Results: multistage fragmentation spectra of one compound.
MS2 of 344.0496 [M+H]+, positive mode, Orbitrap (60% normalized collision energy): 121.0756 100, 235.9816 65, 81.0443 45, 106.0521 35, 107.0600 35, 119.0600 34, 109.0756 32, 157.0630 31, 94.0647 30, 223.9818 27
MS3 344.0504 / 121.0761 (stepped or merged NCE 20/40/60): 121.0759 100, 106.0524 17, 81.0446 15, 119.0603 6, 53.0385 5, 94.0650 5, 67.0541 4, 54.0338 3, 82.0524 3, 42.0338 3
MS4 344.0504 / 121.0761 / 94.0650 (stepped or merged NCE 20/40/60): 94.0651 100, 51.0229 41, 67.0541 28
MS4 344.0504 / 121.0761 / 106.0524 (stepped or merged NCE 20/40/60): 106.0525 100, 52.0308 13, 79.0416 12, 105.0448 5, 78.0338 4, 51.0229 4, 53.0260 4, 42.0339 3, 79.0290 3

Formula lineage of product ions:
C15H15BrN5+, minus C8H6BrN3 gives C7H9N2+, minus CHN gives C6H8N+
C15H15BrN5+, minus C8H6BrN3 gives C7H9N2+, minus CH3 gives C6H6N2+
- MolecularFormula: C15H14BrN5
- SMILES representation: n1ccn(CC2CN(c3ncnc4ccc(Br)cc34)C2)c1
